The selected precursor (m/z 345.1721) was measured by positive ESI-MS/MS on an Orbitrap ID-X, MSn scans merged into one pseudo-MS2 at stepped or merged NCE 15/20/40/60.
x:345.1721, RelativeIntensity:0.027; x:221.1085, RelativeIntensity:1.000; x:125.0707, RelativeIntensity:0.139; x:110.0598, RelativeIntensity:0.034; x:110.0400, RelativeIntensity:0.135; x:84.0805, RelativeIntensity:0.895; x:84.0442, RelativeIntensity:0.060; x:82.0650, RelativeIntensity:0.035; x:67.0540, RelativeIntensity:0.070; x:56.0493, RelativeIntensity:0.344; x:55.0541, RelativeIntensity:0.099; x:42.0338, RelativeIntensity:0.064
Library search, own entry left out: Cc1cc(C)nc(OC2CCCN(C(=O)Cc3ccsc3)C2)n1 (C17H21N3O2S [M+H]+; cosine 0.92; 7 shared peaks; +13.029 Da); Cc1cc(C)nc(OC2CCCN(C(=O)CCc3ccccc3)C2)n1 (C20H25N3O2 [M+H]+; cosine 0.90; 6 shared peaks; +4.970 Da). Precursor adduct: [M+H]+. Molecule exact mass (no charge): 344.1649. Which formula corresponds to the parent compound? C18H21FN4O2. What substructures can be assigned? urea; benzene ring; piperidine; pyrimidine; aryl fluoride. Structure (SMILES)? Cc1cc(OC2CCCN(C(=O)Nc3ccc(F)cc3)C2)nc(C)n1.
